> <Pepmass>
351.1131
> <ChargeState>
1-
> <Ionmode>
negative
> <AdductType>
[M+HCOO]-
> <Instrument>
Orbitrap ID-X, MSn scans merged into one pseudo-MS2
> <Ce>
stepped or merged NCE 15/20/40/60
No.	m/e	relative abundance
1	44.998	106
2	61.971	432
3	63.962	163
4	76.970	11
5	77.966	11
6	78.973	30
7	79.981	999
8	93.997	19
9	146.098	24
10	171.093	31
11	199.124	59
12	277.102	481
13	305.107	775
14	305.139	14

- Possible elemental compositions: C14H18N4O2S (-0.5 ppm), C13H20ClFN2O3 (+0.8 ppm), C14H15F5N2 (-2.1 ppm), C10H21ClF2N2O4 (-2.9 ppm), C9H21F3N4S2 (-3.5 ppm); 21 CHNOPSFCl formulas within 5 ppm
- Formula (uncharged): C14H18N4O2S
- MS2 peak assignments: 305.107 C14H17N4O2S-; 79.981 H2NO2S-; 63.962 O2S-; 61.971 NOS-
- Detected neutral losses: CH2O2 (formic acid from the adduct) to 305.107
- Which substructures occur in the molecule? sulfonamide; benzene ring
- SMILES: NS(=O)(=O)CCc1cn(-c2cccc3c2CCCC3)nn1
